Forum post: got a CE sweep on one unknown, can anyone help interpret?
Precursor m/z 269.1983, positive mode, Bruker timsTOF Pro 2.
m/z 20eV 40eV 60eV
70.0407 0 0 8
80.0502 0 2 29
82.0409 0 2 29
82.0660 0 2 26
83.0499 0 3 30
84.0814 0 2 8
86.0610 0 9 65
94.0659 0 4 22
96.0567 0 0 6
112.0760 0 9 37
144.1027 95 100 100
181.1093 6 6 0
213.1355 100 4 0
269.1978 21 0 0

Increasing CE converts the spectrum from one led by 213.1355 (C9H17N4O2+) to one led by 144.1027 (C7H14NO2+).
State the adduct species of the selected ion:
[M+H]+
Which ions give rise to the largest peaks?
213.1355 C9H17N4O2+, 144.1027 C7H14NO2+, 112.0760 C6H10NO+, 94.0659 C6H8N+, 86.0610 C4H8NO+, 83.0499 C5H7O+, 82.0660 C5H8N+, 82.0409 C3H4N3+
What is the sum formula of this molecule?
C13H24N4O2
Molecular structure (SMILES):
COC1CC(CO)N(Cc2ncnn2C(C)(C)C)C1
Compound:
[(2S,4R)-1-[(1-tert-butyl-1H-1,2,4-triazol-5-yl)methyl]-4-methoxypyrrolidin-2-yl]methanol
